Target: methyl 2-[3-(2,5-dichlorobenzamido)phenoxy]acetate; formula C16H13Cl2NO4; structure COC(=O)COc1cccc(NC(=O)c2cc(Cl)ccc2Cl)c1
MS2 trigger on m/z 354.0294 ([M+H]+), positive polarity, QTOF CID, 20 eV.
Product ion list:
Strong [over 30%]: m/z 172.956 [C7H3Cl2O+] 294.009 [C14H10Cl2NO2+]
Medium [5 to 30%]: m/z 158.976 354.030 [C16H14Cl2NO4+]
Weak [up to 5%]: m/z 148.040 [C8H6NO2+]
